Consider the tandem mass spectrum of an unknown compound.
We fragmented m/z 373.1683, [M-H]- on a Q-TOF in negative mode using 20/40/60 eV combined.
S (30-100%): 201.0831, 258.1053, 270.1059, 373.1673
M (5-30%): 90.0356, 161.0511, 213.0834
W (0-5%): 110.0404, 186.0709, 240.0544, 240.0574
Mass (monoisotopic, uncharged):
374.1754
What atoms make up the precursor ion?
C19H22FN4O3-
Annotate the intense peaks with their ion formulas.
270.1059 C15H13FN3O-; 258.1053 C14H13FN3O-; 240.0574 C13H7FN3O-; 213.0834 C13H10FN2-; 201.0831 C12H10FN2-; 186.0709 C12H9FN-; 161.0511 C9H6FN2-
Fragment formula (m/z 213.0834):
C13H10FN2-
Proposed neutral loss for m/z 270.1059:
C4H9NO2
Empirical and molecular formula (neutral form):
C19H23FN4O3
From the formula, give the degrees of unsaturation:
10
Which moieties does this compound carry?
amide; lactam; methoxy; benzene ring; pyrazole; aryl fluoride
2D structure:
COC(C)C(=O)NCC1CC(=O)N(C)C1c1cnn(-c2ccc(F)cc2)c1
What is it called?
N-{[(2R,3S)-2-[1-(4-fluorophenyl)-1H-pyrazol-4-yl]-1-methyl-5-oxopyrrolidin-3-yl]methyl}-2-methoxypropanamide
